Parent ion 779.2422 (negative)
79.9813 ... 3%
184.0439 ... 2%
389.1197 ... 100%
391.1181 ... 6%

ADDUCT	[2M-H]-
FORMULA	C19H22N2O5S
SMILES	Cc1cc(C(=O)NC(C)c2ccc3c(c2)OCCO3)cc(S(N)(=O)=O)c1C
INSTRUMENT	Bruker timsTOF Pro 2
COLLISION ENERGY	60 eV
CCS	259.5
